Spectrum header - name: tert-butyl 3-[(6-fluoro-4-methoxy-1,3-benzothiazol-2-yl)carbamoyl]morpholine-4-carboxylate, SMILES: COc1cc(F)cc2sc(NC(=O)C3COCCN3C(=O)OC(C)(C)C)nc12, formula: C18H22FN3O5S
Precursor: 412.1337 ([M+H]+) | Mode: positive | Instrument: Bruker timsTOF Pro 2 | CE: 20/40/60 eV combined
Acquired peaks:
  86.061,30 = C4H8NO+
  130.051,2 = C5H8NO3+
  184.011,24 = C7H5FN2OS+
  199.034,100 = C8H8FN2OS+
  312.082,74 = C13H15FN3O3S+
  356.072,6 = C14H15FN3O5S+
CCS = 197.8
